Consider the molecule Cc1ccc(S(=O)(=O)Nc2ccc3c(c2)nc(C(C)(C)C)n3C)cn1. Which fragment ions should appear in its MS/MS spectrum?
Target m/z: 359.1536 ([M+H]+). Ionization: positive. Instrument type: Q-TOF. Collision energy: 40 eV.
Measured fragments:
strong (>30%): 203.1423
medium (5-30%): 359.1534 [C18H23N4O2S+] 279.1629 255.1671 202.1350 [C12H16N3+] 188.1181 [C11H14N3+] 174.0758 147.0822 126.0471 126.0391 126.0349 124.0304 122.0956
weak (<5%): 242.0285 188.1250
